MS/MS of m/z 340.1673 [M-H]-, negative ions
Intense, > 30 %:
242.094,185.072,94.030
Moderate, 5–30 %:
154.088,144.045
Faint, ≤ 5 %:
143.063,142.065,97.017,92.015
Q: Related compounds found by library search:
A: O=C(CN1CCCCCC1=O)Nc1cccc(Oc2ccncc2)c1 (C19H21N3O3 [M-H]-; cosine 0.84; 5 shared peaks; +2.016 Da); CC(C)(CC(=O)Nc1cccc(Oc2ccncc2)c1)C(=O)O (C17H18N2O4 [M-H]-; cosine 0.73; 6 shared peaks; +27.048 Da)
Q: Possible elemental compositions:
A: C11H25ClFN7O2 (+1.0 ppm), C19H23N3O3 (+1.9 ppm), C9H24FN9O2S (-3.5 ppm); 41 CHNOPSFCl formulas within 10 ppm
Q: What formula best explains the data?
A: C19H23N3O3
Q: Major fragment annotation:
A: 242.094 C13H12N3O2-, 185.072 C11H9N2O-, 154.088 C8H12NO2-, 94.030 C5H4NO-
Q: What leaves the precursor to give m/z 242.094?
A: C6H10O
Q: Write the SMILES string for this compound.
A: CC(C)(C)CC(=O)NCC(=O)Nc1cccc(Oc2ccncc2)c1
Q: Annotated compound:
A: 3,3-dimethyl-N-({[3-(pyridin-4-yloxy)phenyl]carbamoyl}methyl)butanamide
Q: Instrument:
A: Bruker timsTOF Pro 2
Q: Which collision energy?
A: 40 eV
Q: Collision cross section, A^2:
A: 195.2
